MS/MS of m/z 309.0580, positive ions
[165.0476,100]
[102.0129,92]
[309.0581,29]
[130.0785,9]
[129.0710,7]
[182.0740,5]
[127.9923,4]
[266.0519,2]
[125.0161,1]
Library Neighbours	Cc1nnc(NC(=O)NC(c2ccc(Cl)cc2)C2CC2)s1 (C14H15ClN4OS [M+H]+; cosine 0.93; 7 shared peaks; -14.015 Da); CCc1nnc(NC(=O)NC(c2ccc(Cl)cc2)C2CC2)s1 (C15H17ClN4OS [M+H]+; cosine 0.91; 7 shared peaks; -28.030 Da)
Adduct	[M+H]+
Neutral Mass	308.0499
Candidate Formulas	C13H13ClN4OS (+2.8 ppm), C9H12N2O10 (+5.0 ppm), C9H11F2N4O4P (+6.9 ppm), C10H10F6O4 (+7.8 ppm), C10H17ClN4OS2 (-8.1 ppm); 78 CHNOPSFCl formulas within 10 ppm
Formula	C13H13ClN4OS
Smiles	O=C(Nc1nncs1)NC(c1ccc(Cl)cc1)C1CC1
Instrument	Bruker timsTOF Pro 2
Collision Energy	20 eV
